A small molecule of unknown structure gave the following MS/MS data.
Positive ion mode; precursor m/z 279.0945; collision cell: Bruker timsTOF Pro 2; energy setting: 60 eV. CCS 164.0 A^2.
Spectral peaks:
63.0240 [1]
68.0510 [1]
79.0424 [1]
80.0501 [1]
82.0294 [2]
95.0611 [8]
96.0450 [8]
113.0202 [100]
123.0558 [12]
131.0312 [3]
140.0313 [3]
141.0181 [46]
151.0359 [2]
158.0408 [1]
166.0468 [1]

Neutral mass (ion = [M+H]+): 279.0945 - 1.0073 = 278.0872 Da.
Accurate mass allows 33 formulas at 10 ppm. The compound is C14H12F2N2O2 (+1.9 ppm, 9 rings plus double bonds).
Assign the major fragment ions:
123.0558 C6H7N2O+, loss of C8H6F2O
113.0202 C6H3F2+, loss of C8H10N2O2
Assigned: 3,5-difluoro-N-(6-methoxy-2-methylpyridin-3-yl)benzamide / C14H12F2N2O2 / COc1ccc(NC(=O)c2cc(F)cc(F)c2)c(C)n1
